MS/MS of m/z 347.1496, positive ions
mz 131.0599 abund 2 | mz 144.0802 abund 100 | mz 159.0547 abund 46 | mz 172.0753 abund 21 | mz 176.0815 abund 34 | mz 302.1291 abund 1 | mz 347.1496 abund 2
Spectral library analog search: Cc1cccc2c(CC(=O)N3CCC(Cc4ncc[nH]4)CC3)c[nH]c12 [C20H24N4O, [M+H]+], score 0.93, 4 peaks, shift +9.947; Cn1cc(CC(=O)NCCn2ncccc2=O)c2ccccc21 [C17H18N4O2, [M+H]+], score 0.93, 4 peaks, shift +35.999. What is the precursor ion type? [M+H]+. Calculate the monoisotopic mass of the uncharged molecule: 346.1430. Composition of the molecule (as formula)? C20H18N4O2. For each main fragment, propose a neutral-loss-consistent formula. 176.0815 C9H10N3O+; 172.0753 C11H10NO+; 159.0547 C9H7N2O+; 144.0802 C10H10N+. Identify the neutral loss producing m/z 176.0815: C11H9NO. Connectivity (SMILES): Cn1cc(CC(=O)NCc2nccnc2-c2ccco2)c2ccccc21. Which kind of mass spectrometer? Orbitrap ID-X. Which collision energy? 30% (normalized).
